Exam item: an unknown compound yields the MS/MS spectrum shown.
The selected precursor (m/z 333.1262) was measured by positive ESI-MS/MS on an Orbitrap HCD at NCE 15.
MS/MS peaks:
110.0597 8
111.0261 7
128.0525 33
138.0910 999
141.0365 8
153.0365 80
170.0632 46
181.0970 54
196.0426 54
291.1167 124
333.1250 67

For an [M+H]+ ion, the uncharged species has mass 333.1262 - 1.0073 = 332.1189 Da.
Of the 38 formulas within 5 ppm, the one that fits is C17H20N2O3S (-1.6 ppm, RDBE 9).
Fragment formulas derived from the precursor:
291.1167 C15H19N2O2S+, loss of C2H2O
196.0426 C9H10NO2S+, loss of C8H11NO
181.0970 C9H13N2O2+, loss of C8H8OS
153.0365 C8H9OS+, loss of C9H12N2O2
138.0910 C8H12NO+, loss of C9H9NO2S
Annotated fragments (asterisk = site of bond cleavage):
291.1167 *c1ccc(CCNC(=O)Nc2ccc(OCC)cc2)s1
196.0426 *C(=O)NCCc1ccc(C(C)=O)s1
181.0970 *NC(=O)Nc1ccc(OCC)cc1
153.0365 *CCc1ccc(C(C)=O)s1
The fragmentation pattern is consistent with CCOc1ccc(NC(=O)NCCc2ccc(C(C)=O)s2)cc1, formula C17H20N2O3S.
